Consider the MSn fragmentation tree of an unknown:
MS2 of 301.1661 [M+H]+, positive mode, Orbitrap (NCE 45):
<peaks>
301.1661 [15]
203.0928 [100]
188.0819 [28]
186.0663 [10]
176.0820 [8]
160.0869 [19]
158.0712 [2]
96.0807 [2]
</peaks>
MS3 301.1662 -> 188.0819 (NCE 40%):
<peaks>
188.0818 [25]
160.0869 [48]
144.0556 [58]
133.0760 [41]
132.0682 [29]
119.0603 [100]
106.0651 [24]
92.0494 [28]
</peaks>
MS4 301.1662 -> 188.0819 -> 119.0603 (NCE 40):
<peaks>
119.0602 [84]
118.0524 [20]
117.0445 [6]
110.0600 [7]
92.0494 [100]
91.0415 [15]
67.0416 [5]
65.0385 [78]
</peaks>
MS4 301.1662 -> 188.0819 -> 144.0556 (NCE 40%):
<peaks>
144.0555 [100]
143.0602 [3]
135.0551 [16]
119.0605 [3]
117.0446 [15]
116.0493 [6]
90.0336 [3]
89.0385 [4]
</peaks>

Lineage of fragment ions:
C16H21N4O2+ -(C6H11NO)-> C10H10N3O+ -(C3H3NO)-> C7H7N2+
C16H21N4O2+ -(C6H11NO)-> C10H10N3O+ -(C2H4O)-> C8H6N3+
formula: C16H20N4O2
smiles: Cn1cc(-c2cncc(C(=O)NC3CCC(O)CC3)c2)cn1
